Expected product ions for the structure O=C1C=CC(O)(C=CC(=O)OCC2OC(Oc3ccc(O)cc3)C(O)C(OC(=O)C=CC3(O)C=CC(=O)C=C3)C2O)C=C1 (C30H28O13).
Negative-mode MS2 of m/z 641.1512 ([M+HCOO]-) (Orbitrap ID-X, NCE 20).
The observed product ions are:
Abundant [30-100%]: 109.0293 [C6H5O2-] 161.0241 [C9H5O3-] 179.0347 [C9H7O4-] 323.0753 [C15H15O8-] 415.1015 [C21H19O9-] 485.1085 [C24H21O11-] 595.1451 [C30H27O13-].
